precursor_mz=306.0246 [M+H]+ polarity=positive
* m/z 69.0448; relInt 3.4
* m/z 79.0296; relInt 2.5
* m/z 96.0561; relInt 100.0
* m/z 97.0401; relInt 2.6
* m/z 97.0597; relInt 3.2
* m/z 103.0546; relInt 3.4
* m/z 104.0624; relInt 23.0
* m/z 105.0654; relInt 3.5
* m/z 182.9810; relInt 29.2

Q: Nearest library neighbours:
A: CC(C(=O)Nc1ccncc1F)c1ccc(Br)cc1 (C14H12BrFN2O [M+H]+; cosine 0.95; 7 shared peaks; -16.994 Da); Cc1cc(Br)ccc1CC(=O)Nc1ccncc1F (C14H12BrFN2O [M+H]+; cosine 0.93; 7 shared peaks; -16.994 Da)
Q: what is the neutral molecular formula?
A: C13H12BrN3O
Q: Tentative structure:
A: CC(C(=O)Nc1cnccn1)c1ccc(Br)cc1
Q: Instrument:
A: Bruker timsTOF Pro 2
Q: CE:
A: 40 eV
Q: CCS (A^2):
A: 169.7
